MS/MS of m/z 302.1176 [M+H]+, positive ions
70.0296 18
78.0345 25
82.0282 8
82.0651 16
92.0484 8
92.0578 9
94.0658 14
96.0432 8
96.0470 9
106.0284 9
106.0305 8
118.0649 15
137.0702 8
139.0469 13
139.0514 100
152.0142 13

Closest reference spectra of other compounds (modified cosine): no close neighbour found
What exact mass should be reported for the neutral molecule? 301.1096
Q: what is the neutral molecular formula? C12H19N3O4S
Major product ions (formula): 106.0305 C3H8NOS+, 106.0284 C6H4NO+, 94.0658 C6H8N+, 92.0484 C6H6N+, 82.0651 C5H8N+, 78.0345 C5H4N+, 70.0296 C3H4NO+
Resolved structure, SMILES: Cn1cc(S(=O)(=O)N(CCO)C2CCC2)cc1C(N)=O
Putative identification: 4-[cyclobutyl(2-hydroxyethyl)sulfamoyl]-1-methyl-1H-pyrrole-2-carboxamide
Which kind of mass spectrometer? Bruker timsTOF Pro 2
CE: 60 eV
Collision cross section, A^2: 166.1
